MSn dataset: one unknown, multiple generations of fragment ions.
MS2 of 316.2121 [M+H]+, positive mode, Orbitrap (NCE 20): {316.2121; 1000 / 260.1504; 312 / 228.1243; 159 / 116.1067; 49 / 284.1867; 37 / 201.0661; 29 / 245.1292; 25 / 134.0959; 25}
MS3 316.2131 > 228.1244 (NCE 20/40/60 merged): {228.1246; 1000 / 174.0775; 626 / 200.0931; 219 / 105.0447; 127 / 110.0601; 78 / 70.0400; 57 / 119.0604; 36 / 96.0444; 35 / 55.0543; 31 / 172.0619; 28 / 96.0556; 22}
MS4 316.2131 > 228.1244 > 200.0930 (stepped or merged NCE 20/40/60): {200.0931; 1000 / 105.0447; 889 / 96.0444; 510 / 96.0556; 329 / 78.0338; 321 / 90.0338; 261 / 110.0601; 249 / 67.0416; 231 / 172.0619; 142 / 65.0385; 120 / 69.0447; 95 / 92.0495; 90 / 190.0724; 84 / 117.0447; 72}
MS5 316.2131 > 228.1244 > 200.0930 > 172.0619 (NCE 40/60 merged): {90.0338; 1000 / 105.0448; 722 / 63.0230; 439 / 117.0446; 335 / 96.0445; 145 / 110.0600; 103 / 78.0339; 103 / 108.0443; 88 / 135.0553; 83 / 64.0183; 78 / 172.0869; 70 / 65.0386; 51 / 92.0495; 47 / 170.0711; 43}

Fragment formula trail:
C17H26N5O+ -(C5H12O)-> C12H14N5+ -(C2H4)-> C10H10N5+ -(C2H4)-> C8H6N5+
1. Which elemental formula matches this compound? C17H25N5O
2. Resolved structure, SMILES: COC1CCN(c2nnc(-c3ccccn3)n2CC(C)C)CC1
